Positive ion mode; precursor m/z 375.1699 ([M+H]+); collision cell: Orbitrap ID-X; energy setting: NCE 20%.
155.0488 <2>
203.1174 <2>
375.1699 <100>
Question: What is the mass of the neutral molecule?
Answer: 374.1630
Question: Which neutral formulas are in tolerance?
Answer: C16H32Cl2O5 (-0.1 ppm), C23H22N2O3 (-1.1 ppm), C17H27ClF4O2 (-2.5 ppm); 45 CHNOPSFCl formulas within 5 ppm
Question: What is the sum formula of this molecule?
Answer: C23H22N2O3
Question: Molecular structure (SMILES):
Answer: COc1cc(NC(=O)c2cccc3ccccc23)ccc1N1CCCCC1=O
